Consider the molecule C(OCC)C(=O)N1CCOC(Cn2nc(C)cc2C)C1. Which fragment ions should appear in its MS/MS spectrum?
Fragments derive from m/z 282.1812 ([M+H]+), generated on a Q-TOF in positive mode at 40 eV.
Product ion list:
86.060 4 C4H8NO+ | 97.076 4 C5H9N2+ | 109.076 15 C6H9N2+ | 112.076 9 C6H10NO+ | 130.087 4 C6H12NO2+ |
135.092 13 C8H11N2+ | 153.103 100 C8H13N2O+ | 282.182 4 C14H24N3O3+
Ion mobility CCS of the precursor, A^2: 162.4
